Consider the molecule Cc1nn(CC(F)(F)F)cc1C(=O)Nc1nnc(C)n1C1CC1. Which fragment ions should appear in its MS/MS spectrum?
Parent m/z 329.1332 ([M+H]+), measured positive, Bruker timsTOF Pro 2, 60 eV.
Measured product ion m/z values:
strong (>30%): 191.0433 [C7H6F3N2O+]
medium (5-30%): 171.0372 [C7H5F2N2O+] 110.0221 94.0536 121.0403 [C6H5N2O+] 82.0296
weak (<5%): 122.0481 83.0111 [C2H2F3+] 93.0454
CCS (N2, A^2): 172.0
